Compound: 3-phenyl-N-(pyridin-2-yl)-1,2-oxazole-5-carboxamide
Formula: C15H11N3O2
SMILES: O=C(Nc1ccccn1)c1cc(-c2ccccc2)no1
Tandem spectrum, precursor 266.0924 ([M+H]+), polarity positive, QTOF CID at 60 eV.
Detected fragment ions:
77.039:100 78.034:68 89.039:26 95.061:8 116.050:25 121.040:9 144.045:9
CCS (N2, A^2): 163.0
